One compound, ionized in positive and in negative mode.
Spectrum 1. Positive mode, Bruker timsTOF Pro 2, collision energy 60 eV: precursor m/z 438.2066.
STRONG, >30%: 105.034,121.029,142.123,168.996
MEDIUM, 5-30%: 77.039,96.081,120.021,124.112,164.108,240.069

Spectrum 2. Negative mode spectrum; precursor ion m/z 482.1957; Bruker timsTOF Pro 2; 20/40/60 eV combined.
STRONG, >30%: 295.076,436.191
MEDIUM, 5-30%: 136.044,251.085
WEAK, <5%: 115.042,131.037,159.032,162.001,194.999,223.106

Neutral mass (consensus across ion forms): 437.1993 from 438.2066 as [M+H]+; 437.1975 from 482.1957 as [M+HCOO]-
Question: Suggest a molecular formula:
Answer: C21H31N3O5S
Question: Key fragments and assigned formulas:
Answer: from the [M+HCOO]- precursor, 436.191 C21H30N3O5S-; 251.085 C12H15N2O2S-; 136.044 C4H10NO2S-
Question: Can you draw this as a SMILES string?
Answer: CCN(CC)S(=O)(=O)c1cccc(C(=O)NCC(=O)N2CCCC3COCCC32)c1
